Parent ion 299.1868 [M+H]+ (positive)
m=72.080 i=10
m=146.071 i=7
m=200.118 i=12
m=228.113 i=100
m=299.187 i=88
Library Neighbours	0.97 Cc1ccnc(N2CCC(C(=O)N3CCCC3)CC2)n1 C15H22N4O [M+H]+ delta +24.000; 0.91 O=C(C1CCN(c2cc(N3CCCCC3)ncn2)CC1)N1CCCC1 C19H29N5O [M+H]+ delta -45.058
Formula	C17H22N4O
Precursor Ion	C17H23N4O+
Fragments	228.113 C13H14N3O+; 200.118 C12H14N3+; 72.080 C4H10N+
Smiles	Cc1ccc(C#N)c(N2CCC(C(=O)N3CCCC3)CC2)n1
Instrument	Orbitrap ID-X
Collision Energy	20% (normalized)
